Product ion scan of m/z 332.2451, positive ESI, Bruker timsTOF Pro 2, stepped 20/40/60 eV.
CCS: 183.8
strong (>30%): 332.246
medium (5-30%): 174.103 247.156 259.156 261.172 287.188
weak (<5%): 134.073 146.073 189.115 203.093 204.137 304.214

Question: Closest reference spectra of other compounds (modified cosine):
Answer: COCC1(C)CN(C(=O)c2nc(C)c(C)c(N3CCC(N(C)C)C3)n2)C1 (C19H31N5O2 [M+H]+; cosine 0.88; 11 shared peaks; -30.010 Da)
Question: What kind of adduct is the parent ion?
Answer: [M+H]+
Question: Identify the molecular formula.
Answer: C18H29N5O
Question: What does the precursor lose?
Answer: C2H7N (dimethylamine or ethylamine) to 287.188
Question: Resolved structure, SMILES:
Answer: CCC1CN(C(=O)c2nc(C)c(C)c(N3CCC(N(C)C)C3)n2)C1
